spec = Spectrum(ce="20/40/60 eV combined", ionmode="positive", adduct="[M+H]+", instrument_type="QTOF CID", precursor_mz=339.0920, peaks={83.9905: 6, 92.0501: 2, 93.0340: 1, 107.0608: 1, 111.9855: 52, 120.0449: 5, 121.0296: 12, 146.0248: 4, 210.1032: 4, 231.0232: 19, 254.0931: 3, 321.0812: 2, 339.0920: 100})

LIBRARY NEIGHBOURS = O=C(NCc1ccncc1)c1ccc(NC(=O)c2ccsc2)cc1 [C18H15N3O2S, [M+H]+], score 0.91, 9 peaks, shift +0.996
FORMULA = C17H14N4O2S
SMILES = O=C(NCc1ccncc1)c1ccc(NC(=O)c2cscn2)cc1
NAME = N-(4-{[(pyridin-4-yl)methyl]carbamoyl}phenyl)-1,3-thiazole-4-carboxamide
